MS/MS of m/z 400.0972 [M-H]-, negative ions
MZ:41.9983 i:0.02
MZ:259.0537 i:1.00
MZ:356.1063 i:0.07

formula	C19H19N3O5S
precursor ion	C19H18N3O5S-
fragments	356.1063 C18H18N3O3S-, 259.0537 C13H11N2O2S-
class	Carboxylic acids and derivatives / Amino acids, peptides, and analogues
groups	carboxylic acid, amide, lactam, thioether, benzene ring
name	oxacillin
smiles	o1nc(-c2ccccc2)c(C(=O)NC2C(=O)N3C2SC(C)(C)C3C(=O)O)c1C
instrument	Orbitrap ID-X
collision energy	15% (normalized)
